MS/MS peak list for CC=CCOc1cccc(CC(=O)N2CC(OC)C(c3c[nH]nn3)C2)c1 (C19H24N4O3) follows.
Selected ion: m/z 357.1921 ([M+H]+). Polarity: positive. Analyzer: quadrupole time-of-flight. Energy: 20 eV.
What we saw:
80.050 <48>  92.050 <26>  107.050 <26>  109.077 <168>  112.076 <135>
124.077 <117>  137.083 <62>  141.103 <33>  161.097 <75>  169.109 <866>
223.156 <171>  243.114 <24>  303.146 <999>  357.193 <641>
CCS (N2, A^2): 192.8
